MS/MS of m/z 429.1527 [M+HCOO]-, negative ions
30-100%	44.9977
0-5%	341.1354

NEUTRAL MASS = 384.1546
FORMULA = C18H20N6O4
SMILES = Cn1cc(C(=O)NCC2CCN(C(=O)c3ncoc3-c3ccon3)CC2)cn1
INSTRUMENT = Orbitrap ID-X
COLLISION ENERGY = 15% (normalized)
